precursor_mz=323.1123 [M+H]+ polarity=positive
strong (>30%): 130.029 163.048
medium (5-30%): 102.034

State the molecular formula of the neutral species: C15H13F3N4O. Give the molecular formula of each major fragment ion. 163.048 C6H6F3N2+; 130.029 C8H4NO+; 102.034 C7H4N+. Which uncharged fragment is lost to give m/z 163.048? C9H8N2O. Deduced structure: CN(Cc1nccn1CC(F)(F)F)C(=O)c1cccc(C#N)c1. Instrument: Bruker timsTOF Pro 2. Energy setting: 40 eV. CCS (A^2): 174.6.
